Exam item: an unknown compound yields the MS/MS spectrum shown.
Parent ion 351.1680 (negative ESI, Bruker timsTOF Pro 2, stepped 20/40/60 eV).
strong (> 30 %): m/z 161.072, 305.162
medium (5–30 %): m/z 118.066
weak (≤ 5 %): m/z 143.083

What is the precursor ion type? [M+HCOO]-
Neutral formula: C15H22N4O3
Q: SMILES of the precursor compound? CC(NC(=O)NCC1CCCO1)c1ccc(NC(N)=O)cc1
